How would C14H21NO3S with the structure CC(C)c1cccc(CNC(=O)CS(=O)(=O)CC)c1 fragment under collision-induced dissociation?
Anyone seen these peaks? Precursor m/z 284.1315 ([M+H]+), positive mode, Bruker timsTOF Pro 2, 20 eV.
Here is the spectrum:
-----
135.0113/7
149.1244/4
150.1285/100
191.1304/19
284.1327/90
-----
CCS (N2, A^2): 164.1
